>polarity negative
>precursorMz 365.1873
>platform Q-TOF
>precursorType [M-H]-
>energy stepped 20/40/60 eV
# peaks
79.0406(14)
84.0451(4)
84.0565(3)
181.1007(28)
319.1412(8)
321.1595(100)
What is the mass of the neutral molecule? 366.1943. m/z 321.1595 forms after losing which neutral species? C2H4O. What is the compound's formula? C22H26N2O3. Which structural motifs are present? amide; alcohol; benzene ring. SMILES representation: Cc1ccc(C(NC(=O)C(NC(=O)C2CC2)C(C)O)c2ccccc2)cc1.
